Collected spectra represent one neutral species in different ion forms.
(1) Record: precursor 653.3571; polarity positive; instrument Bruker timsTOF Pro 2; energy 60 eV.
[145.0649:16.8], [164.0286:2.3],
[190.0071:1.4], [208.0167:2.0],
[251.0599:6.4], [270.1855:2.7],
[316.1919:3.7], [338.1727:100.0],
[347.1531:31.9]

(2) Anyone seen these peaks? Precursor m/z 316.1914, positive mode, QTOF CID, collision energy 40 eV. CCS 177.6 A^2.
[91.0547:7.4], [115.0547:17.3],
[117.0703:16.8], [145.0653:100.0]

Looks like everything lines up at 315.1839 from 653.3571 as [2M+Na]+; 315.1841 from 316.1914 as [M+H]+ neutral.
1. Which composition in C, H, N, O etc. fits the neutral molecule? C19H25NO3
2. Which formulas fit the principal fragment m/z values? from the [2M+Na]+ precursor, 338.1727 C19H25NNaO3+; 145.0649 C10H9O+
3. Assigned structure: CC(C)(C(=O)O)C1CCCN(C(=O)c2cccc(C3CC3)c2)C1
